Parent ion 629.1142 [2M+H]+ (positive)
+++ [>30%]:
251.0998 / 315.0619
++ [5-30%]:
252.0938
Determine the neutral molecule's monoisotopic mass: 314.0537
Molecular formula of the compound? C13H12F2N2O3S
Calculate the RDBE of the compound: 8
Instrument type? Bruker timsTOF Pro 2
Energy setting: 20 eV
Collision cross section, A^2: 223.0
